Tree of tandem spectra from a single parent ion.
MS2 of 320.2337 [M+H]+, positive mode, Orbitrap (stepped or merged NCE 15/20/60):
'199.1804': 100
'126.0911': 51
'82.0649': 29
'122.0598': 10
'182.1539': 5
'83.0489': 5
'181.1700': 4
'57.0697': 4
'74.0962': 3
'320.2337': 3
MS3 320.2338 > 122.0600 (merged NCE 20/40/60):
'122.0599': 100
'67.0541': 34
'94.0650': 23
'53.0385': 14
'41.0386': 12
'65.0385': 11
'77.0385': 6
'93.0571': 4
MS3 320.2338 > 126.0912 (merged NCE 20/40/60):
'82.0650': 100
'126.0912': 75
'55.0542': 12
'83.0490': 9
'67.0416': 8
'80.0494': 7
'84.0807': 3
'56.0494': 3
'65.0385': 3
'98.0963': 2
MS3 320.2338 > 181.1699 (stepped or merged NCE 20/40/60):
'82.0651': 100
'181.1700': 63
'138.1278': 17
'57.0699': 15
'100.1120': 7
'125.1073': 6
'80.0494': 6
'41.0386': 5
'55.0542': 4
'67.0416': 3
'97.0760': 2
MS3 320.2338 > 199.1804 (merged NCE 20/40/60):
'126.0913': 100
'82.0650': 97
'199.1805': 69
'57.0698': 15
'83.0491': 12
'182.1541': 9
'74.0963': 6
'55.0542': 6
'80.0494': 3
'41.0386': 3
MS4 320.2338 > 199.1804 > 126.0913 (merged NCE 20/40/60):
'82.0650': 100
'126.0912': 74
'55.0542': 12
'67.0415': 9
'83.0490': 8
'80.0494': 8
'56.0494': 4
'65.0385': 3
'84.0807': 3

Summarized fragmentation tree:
C18H30N3O2+ -(C11H22N2O)-> C7H8NO+
C18H30N3O2+ -(C11H18N2O)-> C7H12NO+
C18H30N3O2+ -(C7H9NO2)-> C11H21N2+
C18H30N3O2+ -(C7H7NO)-> C11H23N2O+ -(C4H11N)-> C7H12NO+
What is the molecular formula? C18H29N3O2
Assigned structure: CCCCNC(=O)CC1CCN(C(=O)c2[nH]c(C)cc2C)CC1
